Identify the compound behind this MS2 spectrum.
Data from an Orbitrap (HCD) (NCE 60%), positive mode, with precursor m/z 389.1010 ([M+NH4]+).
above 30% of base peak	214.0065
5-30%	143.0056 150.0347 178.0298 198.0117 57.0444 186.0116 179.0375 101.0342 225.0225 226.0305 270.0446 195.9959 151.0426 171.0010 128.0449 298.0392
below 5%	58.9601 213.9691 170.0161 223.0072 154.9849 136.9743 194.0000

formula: C15H15ClFN3O5
smiles: CCOC(=O)C(C)Oc1cc(-n2c(=O)cnn(C)c2=O)c(F)cc1Cl
